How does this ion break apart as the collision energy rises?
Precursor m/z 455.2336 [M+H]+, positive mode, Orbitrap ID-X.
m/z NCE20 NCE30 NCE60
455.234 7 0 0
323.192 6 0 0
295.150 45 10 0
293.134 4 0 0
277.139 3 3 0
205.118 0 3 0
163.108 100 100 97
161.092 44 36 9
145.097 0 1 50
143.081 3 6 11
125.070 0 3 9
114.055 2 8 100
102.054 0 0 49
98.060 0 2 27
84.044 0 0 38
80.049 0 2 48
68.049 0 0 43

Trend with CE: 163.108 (C6H15N2O3+) dominant early, 114.055 (C5H8NO2+) dominant late.
{"formula": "C17H34N4O10", "class": "Organic oxygen compounds > Organooxygen compounds > Carbohydrates and carbohydrate conjugates", "smiles": "NCC1OC(OC2C(N)CC(N)C(O)C2OC2OC(CO)C(O)C2O)C(N)C(O)C1O", "name": "ribostamycin", "main_family": "Streptomycetaceae"}
